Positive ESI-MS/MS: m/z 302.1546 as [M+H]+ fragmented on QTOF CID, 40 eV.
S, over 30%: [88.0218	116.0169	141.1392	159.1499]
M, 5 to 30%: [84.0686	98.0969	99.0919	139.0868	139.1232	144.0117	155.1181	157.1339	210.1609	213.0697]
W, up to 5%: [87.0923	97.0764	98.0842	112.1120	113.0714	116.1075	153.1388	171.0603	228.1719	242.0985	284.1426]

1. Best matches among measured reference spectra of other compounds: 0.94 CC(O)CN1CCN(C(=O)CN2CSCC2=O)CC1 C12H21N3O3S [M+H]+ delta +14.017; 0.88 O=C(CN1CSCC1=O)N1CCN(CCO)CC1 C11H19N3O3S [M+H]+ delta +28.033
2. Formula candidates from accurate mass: C8H18F3N7O2 (-0.3 ppm), C10H24FN3O4S (+0.6 ppm), C13H23N3O3S (+4.4 ppm); 28 CHNOPSFCl formulas within 10 ppm
3. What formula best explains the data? C13H23N3O3S
4. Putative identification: 3-{2-[4-(2-hydroxybutyl)piperazin-1-yl]-2-oxoethyl}-1,3-thiazolidin-4-one
5. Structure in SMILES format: N1(CC(O)CC)CCN(C(=O)CN2CSCC2=O)CC1
